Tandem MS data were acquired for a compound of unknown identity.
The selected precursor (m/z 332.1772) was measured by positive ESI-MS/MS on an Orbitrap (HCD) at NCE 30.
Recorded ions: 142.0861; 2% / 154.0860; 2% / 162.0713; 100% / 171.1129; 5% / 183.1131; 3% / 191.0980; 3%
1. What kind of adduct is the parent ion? [M+H]+
2. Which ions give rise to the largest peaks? 171.1129 C8H15N2O2+, 162.0713 C10H9FN+
3. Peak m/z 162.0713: C10H9FN+
4. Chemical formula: C18H22FN3O2
5. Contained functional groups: amide; lactam; benzene ring; indole; aryl fluoride
6. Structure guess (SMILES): CC(C)NC(=O)C1CC(=O)N(CCc2c[nH]c3ccc(F)cc23)C1
